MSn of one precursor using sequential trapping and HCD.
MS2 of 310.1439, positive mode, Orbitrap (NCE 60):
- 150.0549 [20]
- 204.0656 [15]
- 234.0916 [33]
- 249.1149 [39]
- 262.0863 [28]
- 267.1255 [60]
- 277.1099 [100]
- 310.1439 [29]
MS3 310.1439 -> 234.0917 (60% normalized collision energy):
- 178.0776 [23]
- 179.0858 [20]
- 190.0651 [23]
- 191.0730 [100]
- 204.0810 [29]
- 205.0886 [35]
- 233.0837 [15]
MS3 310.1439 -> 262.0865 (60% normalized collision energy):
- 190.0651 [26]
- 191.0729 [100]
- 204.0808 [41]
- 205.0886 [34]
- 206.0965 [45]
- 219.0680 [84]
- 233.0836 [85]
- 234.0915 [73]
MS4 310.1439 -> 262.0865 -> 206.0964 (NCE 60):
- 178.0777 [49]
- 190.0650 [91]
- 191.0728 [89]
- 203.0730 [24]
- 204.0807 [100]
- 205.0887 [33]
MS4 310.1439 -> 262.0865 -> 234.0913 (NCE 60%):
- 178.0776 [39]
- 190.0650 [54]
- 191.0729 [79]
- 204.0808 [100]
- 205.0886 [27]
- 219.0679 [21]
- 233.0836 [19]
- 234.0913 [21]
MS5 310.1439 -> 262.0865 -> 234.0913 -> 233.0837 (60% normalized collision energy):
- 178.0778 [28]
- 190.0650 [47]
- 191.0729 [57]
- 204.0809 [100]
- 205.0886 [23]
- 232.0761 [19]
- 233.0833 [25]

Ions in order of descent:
C19H20NO3+ -(C3H8O2)-> C16H12NO+
C19H20NO3+ -(C2H8O)-> C17H12NO2+ -(C2O2)-> C15H12N+
C19H20NO3+ -(C2H8O)-> C17H12NO2+ -(CO)-> C16H12NO+ -(H)-> C16H11NO+
{"adduct": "[M+H]+", "formula": "C19H19NO3", "smiles": "COc1ccc2c(=O)c(-c3c(C)cc(C)cc3C)c(O)[nH]c2c1"}
